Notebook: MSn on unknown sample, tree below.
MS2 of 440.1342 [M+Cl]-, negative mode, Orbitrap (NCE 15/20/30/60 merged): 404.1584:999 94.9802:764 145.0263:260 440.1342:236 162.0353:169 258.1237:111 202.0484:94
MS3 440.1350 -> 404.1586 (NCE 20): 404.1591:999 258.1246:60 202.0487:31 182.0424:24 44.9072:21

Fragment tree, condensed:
C21H22ClF3N3O2- -(ClH)-> C21H21F3N3O2-
formula: C21H22F3N3O2
smiles: c1ccc(C(F)(F)F)cc1C(=O)NCC(=O)NC1CCN(Cc2ccccc2)C1
